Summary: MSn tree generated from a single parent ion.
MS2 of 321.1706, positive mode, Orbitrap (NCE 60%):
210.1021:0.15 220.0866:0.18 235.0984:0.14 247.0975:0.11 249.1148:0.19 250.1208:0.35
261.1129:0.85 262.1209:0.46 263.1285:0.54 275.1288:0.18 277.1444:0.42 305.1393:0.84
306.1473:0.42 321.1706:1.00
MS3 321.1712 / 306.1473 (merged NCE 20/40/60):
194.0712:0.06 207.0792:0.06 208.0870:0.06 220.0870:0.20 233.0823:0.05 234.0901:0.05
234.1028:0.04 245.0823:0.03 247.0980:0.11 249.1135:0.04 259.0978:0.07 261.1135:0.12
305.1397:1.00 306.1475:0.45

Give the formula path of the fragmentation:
C19H21N4O+, minus CH3 gives C18H18N4O+
{"adduct": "[M+H]+", "formula": "C19H20N4O", "smiles": "c1(C#N)c(C(C)C)cc(N2CCOCC2)n2c1nc1ccccc12"}
